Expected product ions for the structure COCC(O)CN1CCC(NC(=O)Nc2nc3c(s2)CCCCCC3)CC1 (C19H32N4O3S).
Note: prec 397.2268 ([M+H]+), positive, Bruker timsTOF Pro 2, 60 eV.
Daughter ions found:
SMALL PEAKS	122.0971 [C8H12N+],172.1342 [C9H18NO2+]
MID-SIZE PEAKS	96.0813 [C6H10N+],98.0966 [C6H12N+],138.9963 [C5H3N2OS+],215.1397 [C10H19N2O3+]
BIG PEAKS	139.0873 [C7H11N2O+],165.1031 [C9H13N2O+],183.1011,209.0753 [C10H13N2OS+]
CCS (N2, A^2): 205.2
